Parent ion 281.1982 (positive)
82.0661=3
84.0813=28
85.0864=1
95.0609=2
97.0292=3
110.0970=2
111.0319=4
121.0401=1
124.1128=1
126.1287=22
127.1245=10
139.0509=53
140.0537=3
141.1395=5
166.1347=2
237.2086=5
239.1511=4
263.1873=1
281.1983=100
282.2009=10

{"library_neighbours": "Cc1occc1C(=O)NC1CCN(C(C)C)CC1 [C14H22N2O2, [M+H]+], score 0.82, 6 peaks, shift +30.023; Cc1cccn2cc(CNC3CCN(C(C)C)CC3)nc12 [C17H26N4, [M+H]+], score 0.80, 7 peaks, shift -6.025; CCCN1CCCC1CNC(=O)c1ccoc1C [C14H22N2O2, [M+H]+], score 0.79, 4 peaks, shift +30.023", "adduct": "[M+H]+", "candidate_formulas": "C13H29ClN2O2 (-3.0 ppm), C14H24N4O2 (+3.6 ppm), C9H22F2N8 (-9.4 ppm); 8 CHNOPSFCl formulas within 10 ppm", "formula": "C14H24N4O2", "fragments": "139.0509 C6H7N2O2+; 126.1287 C8H16N+; 84.0813 C5H10N+", "smiles": "CC1CN(C(C)C)CC1NCc1cc(C(=O)O)nn1C", "instrument": "Bruker timsTOF Pro 2", "collision_energy": "stepped 20/40/60 eV", "ccs": "162.7"}
